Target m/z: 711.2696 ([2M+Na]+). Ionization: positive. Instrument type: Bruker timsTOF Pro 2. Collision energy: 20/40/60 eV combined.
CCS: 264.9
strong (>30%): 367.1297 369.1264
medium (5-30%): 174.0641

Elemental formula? C18H21ClN4O. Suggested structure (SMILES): Clc1cccc(C2=CCN(C(=O)Nc3ccn(C(C)C)n3)CC2)c1. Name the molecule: 4-(3-chlorophenyl)-N-[1-(propan-2-yl)-1H-pyrazol-3-yl]-1,2,3,6-tetrahydropyridine-1-carboxamide.
